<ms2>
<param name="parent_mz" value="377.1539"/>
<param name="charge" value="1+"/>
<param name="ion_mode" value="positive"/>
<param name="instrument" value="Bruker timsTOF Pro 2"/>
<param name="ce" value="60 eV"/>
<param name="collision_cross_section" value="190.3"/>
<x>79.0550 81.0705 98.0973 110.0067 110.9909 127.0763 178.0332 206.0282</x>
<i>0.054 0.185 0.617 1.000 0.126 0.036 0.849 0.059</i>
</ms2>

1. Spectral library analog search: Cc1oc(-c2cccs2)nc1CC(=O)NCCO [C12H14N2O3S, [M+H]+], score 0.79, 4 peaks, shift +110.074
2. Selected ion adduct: [M+H]+
3. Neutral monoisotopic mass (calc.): 376.1457
4. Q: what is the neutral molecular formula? C19H24N2O4S
5. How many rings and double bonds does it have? 9
6. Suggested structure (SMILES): CCOC(=O)C1(NC(=O)Cc2nc(-c3cccs3)oc2C)CCCCC1
